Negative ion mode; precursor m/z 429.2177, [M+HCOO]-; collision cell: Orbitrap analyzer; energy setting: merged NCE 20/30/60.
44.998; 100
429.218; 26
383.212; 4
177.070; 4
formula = C18H32N4O3S
neutral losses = CH2O2 (formic acid from the adduct) to 383.212
rdbe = 5
groups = primary amine, sulfonamide, urea, pyrrolidine
smiles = CS(=O)(=O)N1CCCC1CNC(=O)NCC1(N)C2CC3CC(C2)CC1C3
